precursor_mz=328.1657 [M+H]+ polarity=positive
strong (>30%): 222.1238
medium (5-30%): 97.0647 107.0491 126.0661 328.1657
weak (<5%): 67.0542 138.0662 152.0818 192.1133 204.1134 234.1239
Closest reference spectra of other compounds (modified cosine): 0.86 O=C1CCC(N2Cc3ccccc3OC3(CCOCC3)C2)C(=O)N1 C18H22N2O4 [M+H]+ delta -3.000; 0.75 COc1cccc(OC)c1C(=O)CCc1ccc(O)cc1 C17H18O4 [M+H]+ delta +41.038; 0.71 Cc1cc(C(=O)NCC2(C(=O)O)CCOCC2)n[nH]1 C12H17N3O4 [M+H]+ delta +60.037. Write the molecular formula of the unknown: C18H21N3O3. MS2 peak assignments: 222.1238 C11H16N3O2+, 204.1134 C11H14N3O+, 126.0661 C5H8N3O+, 107.0491 C7H7O+, 97.0647 C6H9O+. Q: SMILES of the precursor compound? OCc1ccnc(N2Cc3ccccc3OC3(CCOCC3)C2)n1. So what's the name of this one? (2-{4,5-dihydro-3H-spiro[1,4-benzoxazepine-2,4'-oxan]-4-yl}pyrimidin-4-yl)methanol. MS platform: Orbitrap ID-X. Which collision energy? NCE 30.
